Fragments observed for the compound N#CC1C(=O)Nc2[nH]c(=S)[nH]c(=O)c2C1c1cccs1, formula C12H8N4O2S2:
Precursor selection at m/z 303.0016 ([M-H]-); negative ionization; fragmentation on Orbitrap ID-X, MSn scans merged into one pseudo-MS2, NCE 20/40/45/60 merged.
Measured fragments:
strong (>30%): 57.975 303.002 [C12H7N4O2S2-]
medium (5-30%): 177.013 [C8H5N2OS-] 235.996 [C9H6N3OS2-] 242.003
weak (<5%): 65.998 [C3NO-] 167.987 [C5H2N3O2S-] 275.991 [C11H6N3O2S2-]
